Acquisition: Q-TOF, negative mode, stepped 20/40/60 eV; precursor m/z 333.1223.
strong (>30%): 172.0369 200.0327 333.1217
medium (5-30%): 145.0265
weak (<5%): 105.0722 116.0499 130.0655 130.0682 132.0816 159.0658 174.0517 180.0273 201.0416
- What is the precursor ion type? [M-H]-
- Calculate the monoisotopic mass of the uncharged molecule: 334.1293
- What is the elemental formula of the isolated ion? C18H16F3N2O-
- Which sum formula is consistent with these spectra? C18H17F3N2O
- Structure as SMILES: c1ccc(CNC(=O)N2CCc3ccccc3C2)cc1C(F)(F)F
- Identify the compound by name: N-{[3-(trifluoromethyl)phenyl]methyl}-1,2,3,4-tetrahydroisoquinoline-2-carboxamide
